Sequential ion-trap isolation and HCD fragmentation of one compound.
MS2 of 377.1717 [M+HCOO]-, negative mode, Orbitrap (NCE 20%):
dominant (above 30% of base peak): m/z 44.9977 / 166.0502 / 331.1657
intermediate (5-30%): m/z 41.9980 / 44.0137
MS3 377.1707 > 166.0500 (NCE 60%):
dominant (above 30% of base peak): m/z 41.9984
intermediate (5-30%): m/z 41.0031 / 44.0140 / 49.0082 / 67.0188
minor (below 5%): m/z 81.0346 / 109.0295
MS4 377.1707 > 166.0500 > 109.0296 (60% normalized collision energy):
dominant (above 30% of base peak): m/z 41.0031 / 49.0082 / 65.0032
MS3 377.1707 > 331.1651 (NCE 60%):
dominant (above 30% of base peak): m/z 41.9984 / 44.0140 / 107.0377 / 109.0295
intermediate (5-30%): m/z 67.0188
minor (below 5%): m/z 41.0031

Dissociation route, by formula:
C19H25N2O6- -(C11H17NO3)-> C8H8NO3- -(C2H3NO)-> C6H5O2-
C19H25N2O6- -(CH2O2)-> C18H23N2O4-
Assigned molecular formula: C18H24N2O4
Output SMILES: CCCCOc1ccc(NC(=O)NCCC(O)c2ccoc2)cc1
